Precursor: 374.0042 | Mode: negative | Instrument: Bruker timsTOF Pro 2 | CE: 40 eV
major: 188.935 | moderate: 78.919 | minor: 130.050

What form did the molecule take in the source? [M-H]-. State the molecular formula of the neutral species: C14H15BrFNO5. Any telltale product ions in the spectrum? 78.919 = bromide. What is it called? 4-[2-(2-bromo-4-fluorophenoxy)propanoyl]morpholine-2-carboxylic acid. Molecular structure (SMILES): CC(Oc1ccc(F)cc1Br)C(=O)N1CCOC(C(=O)O)C1.
